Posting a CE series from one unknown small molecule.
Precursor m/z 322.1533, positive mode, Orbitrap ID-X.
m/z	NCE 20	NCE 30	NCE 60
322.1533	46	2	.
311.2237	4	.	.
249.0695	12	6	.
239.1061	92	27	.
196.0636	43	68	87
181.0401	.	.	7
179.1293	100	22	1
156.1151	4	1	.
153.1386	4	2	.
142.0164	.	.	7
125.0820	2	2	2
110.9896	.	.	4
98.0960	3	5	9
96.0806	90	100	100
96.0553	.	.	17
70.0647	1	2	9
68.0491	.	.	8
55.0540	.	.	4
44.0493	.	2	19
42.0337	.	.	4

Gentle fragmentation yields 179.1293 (C9H15N4+) as the main ion, while stronger fragmentation makes 96.0806 (C6H10N+) the main ion.
Precursor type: [M+H]+
Key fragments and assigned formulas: 239.1061 C11H16ClN4+; 196.0636 C9H11ClN3+; 179.1293 C9H15N4+; 96.0806 C6H10N+; 96.0553 C4H6N3+; 44.0493 C2H6N+
Molecular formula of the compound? C14H20ClN7
Connectivity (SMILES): CN(c1ncc(Cl)cn1)C1CCN(Cc2ncnn2C)CC1
